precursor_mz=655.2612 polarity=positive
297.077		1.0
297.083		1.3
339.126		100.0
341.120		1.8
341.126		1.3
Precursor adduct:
[2M+Na]+
Monoisotopic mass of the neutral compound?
316.1358
Which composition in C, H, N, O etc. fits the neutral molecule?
C16H20N4OS
Fragment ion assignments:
339.126 C16H20N4NaOS+
double_bond_equivalents:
9
Instrument:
Bruker timsTOF Pro 2
CE:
stepped 20/40/60 eV
Collision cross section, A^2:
263.7
